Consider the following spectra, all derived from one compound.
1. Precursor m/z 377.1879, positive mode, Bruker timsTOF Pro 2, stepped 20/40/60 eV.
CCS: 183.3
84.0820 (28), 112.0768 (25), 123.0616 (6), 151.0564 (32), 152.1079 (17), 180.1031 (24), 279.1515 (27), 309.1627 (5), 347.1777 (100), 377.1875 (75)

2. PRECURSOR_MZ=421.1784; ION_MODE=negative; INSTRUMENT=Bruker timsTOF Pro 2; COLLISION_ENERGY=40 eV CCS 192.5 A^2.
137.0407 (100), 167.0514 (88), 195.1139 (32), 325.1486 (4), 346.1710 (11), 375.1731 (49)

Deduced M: 376.1806 from 377.1879 as [M+H]+; 376.1802 from 421.1784 as [M+HCOO]-.
1. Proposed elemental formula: C20H25FN2O4
2. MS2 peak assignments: from the [M+HCOO]- precursor, 375.1731 C20H24FN2O4-, 195.1139 C10H15N2O2-, 167.0514 C9H8FO2-, 137.0407 C8H6FO-
3. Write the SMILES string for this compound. c12cc(F)cc(CCNC(=O)C3CCCN(C(=O)C4CC4)C3)c1OCOC2
